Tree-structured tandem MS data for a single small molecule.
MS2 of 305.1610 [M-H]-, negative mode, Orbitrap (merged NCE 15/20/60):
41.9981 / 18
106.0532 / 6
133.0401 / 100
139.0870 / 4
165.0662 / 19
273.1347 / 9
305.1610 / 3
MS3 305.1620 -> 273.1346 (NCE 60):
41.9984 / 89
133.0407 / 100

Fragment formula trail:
C15H21N4O3- -(CH4O)-> C14H17N4O2-
{"formula": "C15H22N4O3", "smiles": "CNC1(CNC(=O)Nc2cccc(NC(=O)OC)c2)CCC1"}
